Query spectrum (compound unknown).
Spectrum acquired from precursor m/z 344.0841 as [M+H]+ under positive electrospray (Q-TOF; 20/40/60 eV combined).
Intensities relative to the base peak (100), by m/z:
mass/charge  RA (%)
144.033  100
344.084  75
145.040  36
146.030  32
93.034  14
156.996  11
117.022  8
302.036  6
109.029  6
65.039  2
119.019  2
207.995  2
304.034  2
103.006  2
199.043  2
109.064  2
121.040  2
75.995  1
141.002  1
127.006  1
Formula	C14H18ClN3O3S
Smiles	c1(NS(=O)(=O)c2ccc(OC(C)C)cc2)c(Cl)c(C)nn1C
Name	N-(4-chloro-1,3-dimethyl-1H-pyrazol-5-yl)-4-(propan-2-yloxy)benzene-1-sulfonamide
